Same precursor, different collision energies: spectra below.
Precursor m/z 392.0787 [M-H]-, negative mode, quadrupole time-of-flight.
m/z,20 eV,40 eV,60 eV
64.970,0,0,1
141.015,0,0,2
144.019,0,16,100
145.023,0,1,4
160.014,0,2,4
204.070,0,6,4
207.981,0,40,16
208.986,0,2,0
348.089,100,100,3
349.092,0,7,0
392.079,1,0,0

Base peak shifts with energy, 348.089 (C15H17F3NO3S-) first, then 144.019 (C7H3F3-) at the top of the ramp.
{"fragments": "348.089 C15H17F3NO3S-, 207.981 C7H3F3O2S-, 144.019 C7H3F3-", "formula": "C16H18F3NO5S", "smiles": "O=C(O)c1ccc(S(=O)(=O)N2CCC3(CCOCC3)C2)cc1C(F)(F)F"}
